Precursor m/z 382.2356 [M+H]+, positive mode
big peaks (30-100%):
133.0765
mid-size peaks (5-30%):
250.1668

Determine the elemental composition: C20H27N7O
Assigned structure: CNC(=O)c1nc(C)c(C)c(N2CCC(NCc3cc(C#N)n(C)c3C)C2)n1
Instrument: Bruker timsTOF Pro 2
Collision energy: 40 eV
CCS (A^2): 188.5
